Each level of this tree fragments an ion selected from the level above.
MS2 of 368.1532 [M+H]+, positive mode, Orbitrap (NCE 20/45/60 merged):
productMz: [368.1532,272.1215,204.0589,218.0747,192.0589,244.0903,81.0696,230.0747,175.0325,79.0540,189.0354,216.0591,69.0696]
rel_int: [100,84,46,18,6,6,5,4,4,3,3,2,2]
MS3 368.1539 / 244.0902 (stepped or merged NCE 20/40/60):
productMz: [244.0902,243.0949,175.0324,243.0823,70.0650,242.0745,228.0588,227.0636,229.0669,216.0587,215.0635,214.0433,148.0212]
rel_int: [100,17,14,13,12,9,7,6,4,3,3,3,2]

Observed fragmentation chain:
C19H22N5OS+, minus C6H8N2O gives C13H14N3S+
Formula: C19H21N5OS
Smiles: c1cnc(OCC2CCN(c3ncnc4sc5c(c34)CCC5)CC2)cn1
